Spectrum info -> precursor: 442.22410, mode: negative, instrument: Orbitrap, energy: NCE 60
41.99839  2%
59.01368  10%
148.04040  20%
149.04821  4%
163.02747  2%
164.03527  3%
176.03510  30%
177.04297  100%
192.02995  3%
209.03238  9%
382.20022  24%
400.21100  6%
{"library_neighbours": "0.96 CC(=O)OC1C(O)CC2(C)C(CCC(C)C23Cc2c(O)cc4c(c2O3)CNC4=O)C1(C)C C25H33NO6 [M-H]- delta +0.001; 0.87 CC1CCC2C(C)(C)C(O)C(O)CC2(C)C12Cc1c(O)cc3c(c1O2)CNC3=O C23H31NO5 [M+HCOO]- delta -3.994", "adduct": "[M-H]-", "formula": "C25H33NO6", "precursor_ion": "C25H32NO6-", "fragments": "382.20022 C23H28NO4-; 177.04297 C9H7NO3-; 176.03510 C9H6NO3-", "diagnostic_ions": "59.01368 = acetate or sugar cross-ring ion, 41.99839 = cyanate", "rdbe": "10", "smiles": "CC(=O)OC1CC2(C)C(CCC(C)C23Cc2c(O)cc4c(c2O3)CNC4=O)C(C)(C)C1O", "name": "Stachyin A"}
